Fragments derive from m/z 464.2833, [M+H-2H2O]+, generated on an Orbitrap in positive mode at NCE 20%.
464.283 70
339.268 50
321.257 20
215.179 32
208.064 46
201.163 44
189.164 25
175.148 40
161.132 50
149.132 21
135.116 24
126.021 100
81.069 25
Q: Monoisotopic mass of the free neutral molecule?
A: 499.2968
Q: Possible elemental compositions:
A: C26H45NO6S (+0.8 ppm), C21H46ClN5O4S (+2.5 ppm), C22H45NO11 (-4.2 ppm), C22H39ClFN9O (+4.3 ppm); 51 CHNOPSFCl formulas within 5 ppm
Q: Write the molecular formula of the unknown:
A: C26H45NO6S
Q: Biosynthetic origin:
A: Terpenoids > Steroids
Q: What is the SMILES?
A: CC(CCC(=O)NCCS(=O)(=O)O)C1CCC2C3CCC4CC(O)CCC4(C)C3CC(O)C12C
Q: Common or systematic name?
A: Taurodeoxycholic acid
